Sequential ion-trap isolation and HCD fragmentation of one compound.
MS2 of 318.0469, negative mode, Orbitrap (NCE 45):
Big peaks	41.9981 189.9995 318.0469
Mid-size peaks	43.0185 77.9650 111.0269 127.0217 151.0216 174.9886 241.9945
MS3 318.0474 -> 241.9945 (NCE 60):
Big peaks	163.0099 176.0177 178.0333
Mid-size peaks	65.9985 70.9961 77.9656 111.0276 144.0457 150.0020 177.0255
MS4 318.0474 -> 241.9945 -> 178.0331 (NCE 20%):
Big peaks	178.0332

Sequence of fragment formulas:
C12H16NO5S2- -(C3H8O2)-> C9H8NO3S2-
Which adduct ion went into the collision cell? [M-H]-
Molecular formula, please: C12H17NO5S2
Inferred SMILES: Cc1cc(S(=O)(=O)NC(=O)CC2OCCCO2)sc1C
What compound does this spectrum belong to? N-[(4,5-dimethylthiophen-2-yl)sulfonyl]-2-(1,3-dioxan-2-yl)acetamide
